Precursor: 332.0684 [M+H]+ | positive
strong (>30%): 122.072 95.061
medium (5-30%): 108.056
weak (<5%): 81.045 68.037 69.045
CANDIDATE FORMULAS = C9H16Cl2FN5O3 (-0.9 ppm), C8H15F5NO5P (+1.0 ppm), C13H12F3N3O2S (+2.7 ppm), C10H11ClFN7O3 (+4.6 ppm), C10H16F2NO7P (-6.4 ppm); 83 CHNOPSFCl formulas within 10 ppm
FORMULA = C13H12F3N3O2S
GROUPS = sulfonamide; benzene ring; pyrimidine; trifluoromethyl
SMILES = CCc1ncc(NS(=O)(=O)c2cccc(C(F)(F)F)c2)cn1
NAME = N-(2-ethylpyrimidin-5-yl)-3-(trifluoromethyl)benzene-1-sulfonamide
INSTRUMENT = Bruker timsTOF Pro 2
COLLISION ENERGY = 60 eV
CCS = 172.7
